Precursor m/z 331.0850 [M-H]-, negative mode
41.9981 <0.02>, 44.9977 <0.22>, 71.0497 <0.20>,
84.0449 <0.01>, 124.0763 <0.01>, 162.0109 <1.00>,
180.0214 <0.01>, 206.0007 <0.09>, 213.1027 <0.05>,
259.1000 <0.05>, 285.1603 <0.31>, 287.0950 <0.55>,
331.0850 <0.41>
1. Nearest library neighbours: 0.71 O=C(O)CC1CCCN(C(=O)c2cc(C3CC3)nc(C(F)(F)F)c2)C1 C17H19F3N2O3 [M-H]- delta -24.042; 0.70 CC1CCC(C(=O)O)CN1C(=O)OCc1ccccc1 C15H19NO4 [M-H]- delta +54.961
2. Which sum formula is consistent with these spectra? C17H17ClN2O3
3. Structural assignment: CC1(C(=O)O)CCCN(C(=O)c2ccc(Cl)c3cccnc23)C1
4. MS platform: Orbitrap ID-X
5. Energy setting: 30% (normalized)
